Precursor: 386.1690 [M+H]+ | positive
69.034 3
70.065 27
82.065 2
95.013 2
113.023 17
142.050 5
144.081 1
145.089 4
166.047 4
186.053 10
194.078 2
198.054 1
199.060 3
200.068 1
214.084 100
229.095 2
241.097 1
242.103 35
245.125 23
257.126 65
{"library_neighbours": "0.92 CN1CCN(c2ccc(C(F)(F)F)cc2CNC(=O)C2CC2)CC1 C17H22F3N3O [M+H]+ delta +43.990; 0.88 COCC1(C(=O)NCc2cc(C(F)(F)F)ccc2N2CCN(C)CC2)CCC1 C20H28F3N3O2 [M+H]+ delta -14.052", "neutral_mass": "385.1613", "formula": "C18H22F3N3O3", "fragments": "257.126 C13H16F3N2+; 245.125 C12H16F3N2+; 214.084 C11H11F3N+; 113.023 C5H5O3+; 70.065 C4H8N+", "smiles": "CN1CCN(c2ccc(C(F)(F)F)cc2CNC(=O)C2(C(=O)O)CC2)CC1", "instrument": "Bruker timsTOF Pro 2", "collision_energy": "40 eV", "ccs": "185.4"}
